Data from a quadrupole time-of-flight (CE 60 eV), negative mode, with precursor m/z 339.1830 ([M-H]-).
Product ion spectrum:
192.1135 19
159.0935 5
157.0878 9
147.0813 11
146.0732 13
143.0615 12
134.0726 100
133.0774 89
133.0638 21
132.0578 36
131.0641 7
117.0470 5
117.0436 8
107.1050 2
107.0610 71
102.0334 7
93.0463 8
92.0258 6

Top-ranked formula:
C19H24N4O2
Structure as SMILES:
O=C(CN1CCc2nc[nH]c2C12CCOCC2)NCc1ccccc1
Molecule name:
N-benzyl-2-{3,5,6,7-tetrahydrospiro[imidazo[4,5-c]pyridine-4,4'-oxan]-5-yl}acetamide
